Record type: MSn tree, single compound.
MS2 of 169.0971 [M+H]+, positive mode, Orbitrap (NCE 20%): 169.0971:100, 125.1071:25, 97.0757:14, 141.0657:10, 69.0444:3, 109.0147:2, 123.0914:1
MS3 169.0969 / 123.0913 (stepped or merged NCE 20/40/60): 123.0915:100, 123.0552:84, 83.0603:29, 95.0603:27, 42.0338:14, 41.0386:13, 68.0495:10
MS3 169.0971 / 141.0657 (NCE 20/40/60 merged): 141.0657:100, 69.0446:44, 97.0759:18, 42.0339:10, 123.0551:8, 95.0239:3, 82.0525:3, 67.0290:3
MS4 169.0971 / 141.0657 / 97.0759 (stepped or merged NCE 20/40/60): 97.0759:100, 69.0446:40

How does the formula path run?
C8H13N2O2+, minus CH2O2 gives C7H11N2+
C8H13N2O2+, minus C2H4 gives C6H9N2O2+, minus CO2 gives C5H9N2+
formula	C8H12N2O2
name	1,5-diethyl-1H-pyrazole-4-carboxylic acid
smiles	CCc1c(C(=O)O)cnn1CC
